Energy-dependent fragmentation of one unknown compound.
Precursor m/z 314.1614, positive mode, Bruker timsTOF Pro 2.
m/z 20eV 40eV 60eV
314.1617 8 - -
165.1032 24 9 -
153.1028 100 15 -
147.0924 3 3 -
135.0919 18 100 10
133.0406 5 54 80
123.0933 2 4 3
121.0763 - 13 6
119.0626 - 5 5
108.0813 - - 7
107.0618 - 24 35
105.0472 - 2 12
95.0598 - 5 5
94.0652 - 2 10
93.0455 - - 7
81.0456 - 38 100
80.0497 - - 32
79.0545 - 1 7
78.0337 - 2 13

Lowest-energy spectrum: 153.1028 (C8H13N2O+) on top. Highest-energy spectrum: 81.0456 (C4H5N2+) on top.
{"adduct": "[M+H]+", "fragments": "165.1032 C9H13N2O+, 153.1028 C8H13N2O+, 135.0919 C8H11N2+, 133.0406 C7H5N2O+, 121.0763 C7H9N2+, 107.0618 C6H7N2+, 105.0472 C6H5N2+, 81.0456 C4H5N2+", "formula": "C16H19N5O2", "smiles": "Cn1c(C#N)ccc1C(=O)NCC1CCCOC1c1ccn[nH]1"}
